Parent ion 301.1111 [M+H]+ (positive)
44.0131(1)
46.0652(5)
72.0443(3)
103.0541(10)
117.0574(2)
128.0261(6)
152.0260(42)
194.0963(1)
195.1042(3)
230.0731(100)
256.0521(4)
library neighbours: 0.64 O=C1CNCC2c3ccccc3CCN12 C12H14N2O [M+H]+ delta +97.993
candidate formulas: C11H21FO6S (-1.5 ppm), C17H17ClN2O (+2.9 ppm), C7H18ClFN8S (-3.2 ppm), C11H19ClF2N2O3 (-4.7 ppm); 19 CHNOPSFCl formulas within 5 ppm
formula: C17H17ClN2O
class: Organoheterocyclic compounds > Benzoxazines
groups: aniline nitrogen; benzene ring; aryl chloride
smiles: C1(=NCC)Nc2ccc(Cl)cc2C(C)(c2ccccc2)O1
name: 6-chloro-N-ethyl-4-methyl-4-phenyl-3,1-benzoxazin-2-amine
instrument: Orbitrap ID-X
collision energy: NCE 30%
